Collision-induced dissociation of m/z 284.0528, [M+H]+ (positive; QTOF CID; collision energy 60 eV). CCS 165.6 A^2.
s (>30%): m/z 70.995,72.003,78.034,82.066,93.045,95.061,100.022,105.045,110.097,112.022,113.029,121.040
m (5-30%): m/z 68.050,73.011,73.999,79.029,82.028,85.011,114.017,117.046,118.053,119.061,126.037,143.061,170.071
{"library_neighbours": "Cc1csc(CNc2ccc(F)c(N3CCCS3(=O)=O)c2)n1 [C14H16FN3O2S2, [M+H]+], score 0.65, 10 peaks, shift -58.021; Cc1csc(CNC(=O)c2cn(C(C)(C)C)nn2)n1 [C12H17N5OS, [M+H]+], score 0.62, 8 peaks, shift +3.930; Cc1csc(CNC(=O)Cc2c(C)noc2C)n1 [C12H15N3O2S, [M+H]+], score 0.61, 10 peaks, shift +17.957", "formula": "C11H13N3O2S2", "precursor_ion": "C11H14N3O2S2+", "groups": "sulfone; pyridine; thiazole", "smiles": "Cc1csc(CNc2ccc(S(C)(=O)=O)nc2)n1"}
